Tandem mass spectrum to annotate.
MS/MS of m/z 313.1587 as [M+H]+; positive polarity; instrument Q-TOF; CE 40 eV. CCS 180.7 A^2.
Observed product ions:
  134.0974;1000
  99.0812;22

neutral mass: 312.1508
precursor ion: C15H25N2O3S+
fragments: 134.0974 C9H12N+
formula: C15H24N2O3S
rdbe: 5
smiles: C1CCOC1C(C)NCc1ccc(S(=O)(=O)N(C)C)cc1
